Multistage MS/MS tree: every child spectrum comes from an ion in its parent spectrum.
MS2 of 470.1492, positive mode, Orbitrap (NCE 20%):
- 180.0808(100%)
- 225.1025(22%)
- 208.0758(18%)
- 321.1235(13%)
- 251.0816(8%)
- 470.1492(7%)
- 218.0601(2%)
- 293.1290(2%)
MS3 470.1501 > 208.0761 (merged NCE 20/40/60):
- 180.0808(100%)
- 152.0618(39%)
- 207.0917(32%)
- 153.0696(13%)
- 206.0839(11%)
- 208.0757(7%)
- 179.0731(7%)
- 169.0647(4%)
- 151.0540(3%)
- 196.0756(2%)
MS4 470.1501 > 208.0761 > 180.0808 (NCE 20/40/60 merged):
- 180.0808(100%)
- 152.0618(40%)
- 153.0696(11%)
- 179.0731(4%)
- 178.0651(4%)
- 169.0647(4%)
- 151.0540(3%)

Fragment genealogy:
C22H21F5N3O3+ -(C8H11F5N2O2)-> C14H10NO+ -(CO)-> C13H10N+
ADDUCT	[M+H]+
FORMULA	C22H20F5N3O3
SMILES	CC(C)(C(=O)NCC(F)(F)C(F)(F)F)C(=O)NC1C(=O)Nc2ccccc2-c2ccccc21
